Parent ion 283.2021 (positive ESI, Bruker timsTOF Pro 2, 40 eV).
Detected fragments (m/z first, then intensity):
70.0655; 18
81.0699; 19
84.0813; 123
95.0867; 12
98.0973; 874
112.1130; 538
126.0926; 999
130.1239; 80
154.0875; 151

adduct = [M+H]+
precursor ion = C15H27N2O3+
formula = C15H26N2O3
groups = amide; lactam; alcohol; piperidine
smiles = O=C1CCCCCN1CC(=O)N1CCCCC1CCO
